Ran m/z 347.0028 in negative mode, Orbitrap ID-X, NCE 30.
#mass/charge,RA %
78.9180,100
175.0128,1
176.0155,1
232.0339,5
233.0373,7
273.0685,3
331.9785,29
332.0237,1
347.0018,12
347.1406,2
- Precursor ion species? [M-H]-
- Exact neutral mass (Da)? 348.0110
- Which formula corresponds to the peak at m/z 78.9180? Br-
- Proposed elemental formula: C15H13BrN2O3
- Which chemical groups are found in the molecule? phenol, methoxy, nitrile, benzene ring, furan, aryl bromide
- Elucidated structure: COc1cc(C=Nc2oc(C)c(C)c2C#N)cc(Br)c1O
